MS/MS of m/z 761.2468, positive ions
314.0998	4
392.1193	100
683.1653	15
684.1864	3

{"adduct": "[2M+Na]+", "formula": "C17H18F3N3O3", "smiles": "O=C(c1ccc2c(c1)[nH]c(=O)n2CC(F)(F)F)N1C2CCC1CC(O)C2", "instrument": "Bruker timsTOF Pro 2", "collision_energy": "20 eV", "ccs": "264.6"}
